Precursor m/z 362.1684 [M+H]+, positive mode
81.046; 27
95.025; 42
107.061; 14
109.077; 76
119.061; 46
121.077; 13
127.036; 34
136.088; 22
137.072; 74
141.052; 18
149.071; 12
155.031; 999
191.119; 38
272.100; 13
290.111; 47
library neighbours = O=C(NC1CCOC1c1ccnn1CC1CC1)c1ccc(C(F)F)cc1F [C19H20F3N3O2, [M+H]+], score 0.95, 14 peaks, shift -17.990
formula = C19H21F2N3O2
fragments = 290.111 C15H14F2N3O+, 155.031 C8H5F2O+, 109.077 C6H9N2+
smiles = Cc1ccc(F)c(C(=O)NC2CCOC2c2ccnn2CC2CC2)c1F
instrument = Bruker timsTOF Pro 2
collision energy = 40 eV
ccs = 183.2
